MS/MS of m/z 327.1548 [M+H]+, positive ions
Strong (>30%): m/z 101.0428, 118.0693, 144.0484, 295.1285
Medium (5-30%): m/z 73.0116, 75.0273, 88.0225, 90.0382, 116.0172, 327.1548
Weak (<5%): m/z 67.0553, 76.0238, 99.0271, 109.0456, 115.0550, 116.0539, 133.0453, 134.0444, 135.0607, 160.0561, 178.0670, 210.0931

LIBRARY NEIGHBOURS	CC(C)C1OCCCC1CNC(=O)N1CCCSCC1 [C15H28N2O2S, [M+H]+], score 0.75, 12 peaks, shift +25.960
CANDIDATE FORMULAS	C18H27ClOS (+1.3 ppm), C16H23FN2O2S (+3.4 ppm), C9H20F2N8OS (+8.1 ppm); 44 CHNOPSFCl formulas within 10 ppm
FORMULA	C16H23FN2O2S
GROUPS	methoxy; urea; thioether; benzene ring; aryl fluoride
SMILES	COC(c1ccccc1F)C(C)NC(=O)N1CCCSCC1
INSTRUMENT	Bruker timsTOF Pro 2
COLLISION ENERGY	20/40/60 eV combined
CCS	173.3
